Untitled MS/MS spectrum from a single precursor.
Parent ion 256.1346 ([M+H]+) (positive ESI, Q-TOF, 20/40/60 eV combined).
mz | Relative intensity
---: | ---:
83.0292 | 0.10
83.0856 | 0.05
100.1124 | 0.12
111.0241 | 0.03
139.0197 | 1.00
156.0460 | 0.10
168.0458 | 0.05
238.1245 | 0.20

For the [M+H]+ case the neutral comes to 256.1346 - 1.0073 = 255.1273 Da.
15 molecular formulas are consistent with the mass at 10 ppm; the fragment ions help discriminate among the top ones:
C13H18FNO3 +1.0 ppm, 100%
C6H18FN7OS -1.7 ppm, 92%
C16H17NO2 +5.5 ppm, 94%
C6H15F2N7O2 +7.0 ppm, 92%
Under C13H18FNO3, m/z 83.0292 reads as C5H4F+; under C16H17NO2 it has no valid formula.
Chosen: C13H18FNO3. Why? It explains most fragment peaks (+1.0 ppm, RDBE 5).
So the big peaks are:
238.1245 C13H17FNO2+, loss of water (H2O)
168.0458 C8H7FNO2+, loss of C5H12O
156.0460 C7H7FNO2+, loss of C6H12O
139.0197 C7H4FO2+, loss of C6H15NO
111.0241 C6H4FO+, loss of C7H15NO2
100.1124 C6H14N+, loss of C7H5FO3
83.0856 C6H11+, loss of C7H8FNO3
83.0292 C5H4F+, loss of C8H15NO3
Each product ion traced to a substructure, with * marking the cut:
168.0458 *CNC(=O)c1c(O)cccc1F
156.0460 *NC(=O)c1c(O)cccc1F
139.0197 *C(=O)c1c(O)cccc1F
111.0241 *c1c(O)cccc1F
The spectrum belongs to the C13H18FNO3 compound CC(C)C(O)CCNC(=O)c1c(O)cccc1F.
